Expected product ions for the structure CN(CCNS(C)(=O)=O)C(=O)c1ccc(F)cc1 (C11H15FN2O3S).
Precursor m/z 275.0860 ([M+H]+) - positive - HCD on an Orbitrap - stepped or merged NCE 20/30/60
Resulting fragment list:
mz = np.array([113.0393,123.0238,123.0344,180.0819,275.0862])
intensity = np.array([20.0,100.0,21.7,8.2,7.3])
ann = ["","C7H4FO+","","C10H11FNO+","C11H16FN2O3S+"]
